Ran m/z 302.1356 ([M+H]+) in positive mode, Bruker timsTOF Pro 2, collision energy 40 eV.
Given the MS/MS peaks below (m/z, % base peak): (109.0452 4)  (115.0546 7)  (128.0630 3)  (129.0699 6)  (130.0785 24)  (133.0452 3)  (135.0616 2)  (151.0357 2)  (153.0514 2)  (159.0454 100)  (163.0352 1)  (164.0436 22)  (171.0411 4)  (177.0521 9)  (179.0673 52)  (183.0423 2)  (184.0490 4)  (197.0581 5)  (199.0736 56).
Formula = C15H18F3NO2
Smiles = COC(C)C(=O)NC(c1cccc(C(F)(F)F)c1)C1CC1
